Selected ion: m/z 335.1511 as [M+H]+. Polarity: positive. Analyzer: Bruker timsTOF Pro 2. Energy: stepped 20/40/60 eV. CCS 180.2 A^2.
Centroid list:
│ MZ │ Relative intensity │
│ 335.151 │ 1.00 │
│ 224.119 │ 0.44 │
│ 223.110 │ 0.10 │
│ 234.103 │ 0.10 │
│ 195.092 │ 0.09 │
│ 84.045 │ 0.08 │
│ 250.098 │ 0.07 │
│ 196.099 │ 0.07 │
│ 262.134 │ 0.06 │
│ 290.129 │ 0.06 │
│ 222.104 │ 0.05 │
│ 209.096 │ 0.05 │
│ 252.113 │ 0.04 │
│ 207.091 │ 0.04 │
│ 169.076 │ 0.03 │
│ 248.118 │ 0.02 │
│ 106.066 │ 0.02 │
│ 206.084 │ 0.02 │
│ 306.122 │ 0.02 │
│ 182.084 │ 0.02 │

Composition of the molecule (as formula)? C19H18N4O2
Structure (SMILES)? c1ccc(NC(=O)C2CCC(=O)N2)cc1-c1nc2ccccc2n1C
Q: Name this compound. (2R)-N-[3-(1-methyl-1H-1,3-benzodiazol-2-yl)phenyl]-5-oxopyrrolidine-2-carboxamide
